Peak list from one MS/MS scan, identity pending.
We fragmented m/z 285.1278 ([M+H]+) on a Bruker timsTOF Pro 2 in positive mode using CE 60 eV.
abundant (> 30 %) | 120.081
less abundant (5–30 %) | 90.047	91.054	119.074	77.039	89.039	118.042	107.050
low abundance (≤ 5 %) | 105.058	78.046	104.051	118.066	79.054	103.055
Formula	C13H20N2O3S
Smiles	CNC(=O)c1ccc(CN(C)CCS(C)(=O)=O)cc1
